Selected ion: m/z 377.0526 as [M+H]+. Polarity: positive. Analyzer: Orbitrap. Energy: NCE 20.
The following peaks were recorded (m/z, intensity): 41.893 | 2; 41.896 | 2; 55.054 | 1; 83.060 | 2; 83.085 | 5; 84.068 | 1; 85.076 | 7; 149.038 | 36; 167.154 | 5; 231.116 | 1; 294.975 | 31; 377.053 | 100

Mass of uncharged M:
376.0456
State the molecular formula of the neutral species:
C14H21BrN2O3S
For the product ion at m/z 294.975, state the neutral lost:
C6H10
Best-matching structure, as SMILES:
O=S(=O)(c1ccc(Br)o1)N1CCN(C2CCCCC2)CC1
